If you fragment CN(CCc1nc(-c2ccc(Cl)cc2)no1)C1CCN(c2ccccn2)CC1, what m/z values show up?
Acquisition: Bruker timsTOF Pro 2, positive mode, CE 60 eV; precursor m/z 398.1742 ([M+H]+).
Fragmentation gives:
78.034|0.21 80.050|0.02 84.081|0.75 107.061|1.00 133.077|0.23 146.084|0.03 159.092|0.06 161.108|0.09
CCS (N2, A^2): 185.0
